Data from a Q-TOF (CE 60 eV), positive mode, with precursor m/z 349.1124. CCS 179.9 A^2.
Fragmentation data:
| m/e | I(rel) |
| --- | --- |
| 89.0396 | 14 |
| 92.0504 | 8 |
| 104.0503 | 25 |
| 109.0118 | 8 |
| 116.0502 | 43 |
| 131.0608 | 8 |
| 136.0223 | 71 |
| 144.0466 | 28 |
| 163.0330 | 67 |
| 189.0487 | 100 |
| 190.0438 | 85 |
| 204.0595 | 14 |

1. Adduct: [M+H]+
2. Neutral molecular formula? C19H16N4OS
3. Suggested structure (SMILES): C(C)(NC(=O)c1cccc(CC#N)c1)c1nc(-c2cccnc2)cs1
